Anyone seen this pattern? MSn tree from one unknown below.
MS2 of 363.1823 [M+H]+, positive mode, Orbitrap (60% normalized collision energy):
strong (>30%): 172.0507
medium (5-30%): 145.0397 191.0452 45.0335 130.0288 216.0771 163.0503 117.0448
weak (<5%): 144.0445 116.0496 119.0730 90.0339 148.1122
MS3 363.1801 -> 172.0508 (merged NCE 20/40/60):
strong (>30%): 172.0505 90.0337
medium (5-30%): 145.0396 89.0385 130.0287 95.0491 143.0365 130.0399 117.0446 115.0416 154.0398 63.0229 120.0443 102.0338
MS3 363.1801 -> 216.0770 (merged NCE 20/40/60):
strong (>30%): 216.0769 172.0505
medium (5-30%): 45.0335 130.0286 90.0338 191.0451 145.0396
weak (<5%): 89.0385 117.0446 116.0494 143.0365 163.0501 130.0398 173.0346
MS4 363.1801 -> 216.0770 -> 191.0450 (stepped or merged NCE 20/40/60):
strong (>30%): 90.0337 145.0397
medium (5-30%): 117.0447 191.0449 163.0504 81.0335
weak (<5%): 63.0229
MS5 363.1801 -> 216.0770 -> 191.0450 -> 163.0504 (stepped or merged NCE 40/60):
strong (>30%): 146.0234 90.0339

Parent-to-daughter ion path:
C21H23N4O2+ -(C12H17NO)-> C9H6N3O+
C21H23N4O2+ -(C10H13N)-> C11H10N3O2+
1. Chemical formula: C21H22N4O2
2. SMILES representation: CCc1ccc(C2CNCCN2C(=O)c2n[nH]c(=O)c3ccccc23)cc1
